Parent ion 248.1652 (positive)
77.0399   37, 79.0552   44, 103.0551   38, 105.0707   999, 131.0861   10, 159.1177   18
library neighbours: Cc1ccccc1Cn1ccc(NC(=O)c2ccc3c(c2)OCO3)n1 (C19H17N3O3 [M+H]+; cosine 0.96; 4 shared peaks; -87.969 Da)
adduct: [M+H]+
formula: C15H21NO2
smiles: Cc1ccc(C2CCCC2N(C)CC(=O)O)cc1
instrument: Bruker timsTOF Pro 2
collision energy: 40 eV
ccs: 155.3
